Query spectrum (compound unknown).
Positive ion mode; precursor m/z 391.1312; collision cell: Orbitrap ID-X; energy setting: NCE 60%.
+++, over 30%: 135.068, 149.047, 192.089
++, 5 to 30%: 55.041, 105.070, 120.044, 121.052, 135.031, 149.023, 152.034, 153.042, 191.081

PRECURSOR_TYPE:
[M+H]+
What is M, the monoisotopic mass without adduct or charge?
390.1249
To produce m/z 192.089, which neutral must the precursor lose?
C9H11O3S
What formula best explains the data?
C19H22N2O5S
How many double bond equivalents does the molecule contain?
10
Substructures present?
lactam, methoxy, aniline nitrogen, sulfonamide, benzene ring
Putative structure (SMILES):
COc1cc(C)c(C)cc1S(=O)(=O)Nc1ccc2c(c1)C(=O)N(C)CCO2
